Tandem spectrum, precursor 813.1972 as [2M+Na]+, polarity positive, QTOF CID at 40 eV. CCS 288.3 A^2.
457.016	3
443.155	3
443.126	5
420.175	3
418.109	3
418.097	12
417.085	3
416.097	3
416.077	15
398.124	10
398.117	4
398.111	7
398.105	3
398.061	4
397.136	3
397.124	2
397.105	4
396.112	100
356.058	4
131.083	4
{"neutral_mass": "395.1052", "formula": "C19H17N5O3S", "fragments": "356.058 C17H11N5NaOS+", "rdbe": "14", "smiles": "O=C(c1nc2n(n1)-c1ccccc1S(=O)(=O)N2)N1CCCC1c1ccccc1"}
